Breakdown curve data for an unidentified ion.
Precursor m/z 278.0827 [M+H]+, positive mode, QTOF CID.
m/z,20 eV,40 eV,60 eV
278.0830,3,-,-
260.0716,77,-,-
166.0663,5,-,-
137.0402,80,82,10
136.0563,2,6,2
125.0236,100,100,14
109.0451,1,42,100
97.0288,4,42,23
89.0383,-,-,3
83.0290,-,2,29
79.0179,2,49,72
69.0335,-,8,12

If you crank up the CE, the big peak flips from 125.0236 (C6H5O3+) to 109.0451 (C7H6F+).
What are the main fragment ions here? 260.0716 C14H11FNO3+; 137.0402 C8H6FO+; 125.0236 C6H5O3+; 109.0451 C7H6F+; 97.0288 C5H5O2+; 79.0179 C5H3O+; 69.0335 C4H5O+
Formula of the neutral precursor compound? C14H12FNO4
Annotation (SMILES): Cc1cc(F)cc(C(=O)NCc2ccc(C(=O)O)o2)c1
Name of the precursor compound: 5-{[(3-fluoro-5-methylphenyl)formamido]methyl}furan-2-carboxylic acid
